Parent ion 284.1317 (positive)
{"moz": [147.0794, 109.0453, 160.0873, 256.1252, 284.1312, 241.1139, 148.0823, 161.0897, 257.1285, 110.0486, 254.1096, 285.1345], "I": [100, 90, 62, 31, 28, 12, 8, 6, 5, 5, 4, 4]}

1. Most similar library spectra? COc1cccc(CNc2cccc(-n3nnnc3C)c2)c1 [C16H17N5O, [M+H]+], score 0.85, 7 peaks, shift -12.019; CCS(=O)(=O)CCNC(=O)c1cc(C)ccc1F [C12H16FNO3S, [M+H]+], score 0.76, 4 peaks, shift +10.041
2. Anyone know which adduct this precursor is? [M+H]+
3. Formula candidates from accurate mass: C12H15F2N5O (-0.2 ppm), C14H21NO3S (+0.7 ppm), C15H14FN5 (+3.9 ppm), C12H18FN5S (-8.0 ppm); 21 CHNOPSFCl formulas within 10 ppm
4. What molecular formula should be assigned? C15H14FN5
5. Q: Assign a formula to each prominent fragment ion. 109.0453 C7H6F+
6. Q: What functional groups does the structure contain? aniline nitrogen, benzene ring, aryl fluoride
7. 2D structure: Cc1nnnn1-c1cccc(NCc2ccccc2F)c1
8. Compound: N-[(2-fluorophenyl)methyl]-3-(5-methyl-1H-1,2,3,4-tetrazol-1-yl)aniline
9. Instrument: Bruker timsTOF Pro 2
10. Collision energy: 20 eV
